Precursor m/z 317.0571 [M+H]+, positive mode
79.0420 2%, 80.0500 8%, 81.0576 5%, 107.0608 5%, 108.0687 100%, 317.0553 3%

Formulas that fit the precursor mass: C14H15F2O2PS (-0.1 ppm), C16H13O5P (-0.7 ppm), C13H11F3N2O2S (+1.6 ppm), C11H16F3O3PS (-3.7 ppm), C13H8F4N2O3 (+8.6 ppm); 84 CHNOPSFCl formulas within 10 ppm. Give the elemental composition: C13H11F3N2O2S. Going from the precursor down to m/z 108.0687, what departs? C7H4F3O2S. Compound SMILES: Cc1cnccc1NS(=O)(=O)c1ccc(C(F)(F)F)cc1. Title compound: N-(3-methylpyridin-4-yl)-4-(trifluoromethyl)benzene-1-sulfonamide. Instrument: Bruker timsTOF Pro 2. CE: 40 eV. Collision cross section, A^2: 170.8.
